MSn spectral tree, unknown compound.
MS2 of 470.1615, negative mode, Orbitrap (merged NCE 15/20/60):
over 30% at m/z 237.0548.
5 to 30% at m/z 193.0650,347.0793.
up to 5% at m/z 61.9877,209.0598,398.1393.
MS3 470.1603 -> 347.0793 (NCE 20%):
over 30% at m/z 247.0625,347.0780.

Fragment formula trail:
C28H24NO6- -(C8H11O)-> C20H13NO5-
Give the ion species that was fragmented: [M-H]-. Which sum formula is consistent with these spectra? C28H25NO6. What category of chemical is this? Phenylpropanoids and polyketides > Neoflavonoids. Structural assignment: COC(=O)C(Cc1ccccc1)NC(=O)C(C)Oc1ccc2c(-c3ccccc3)cc(=O)oc2c1. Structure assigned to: EiM07-19709.
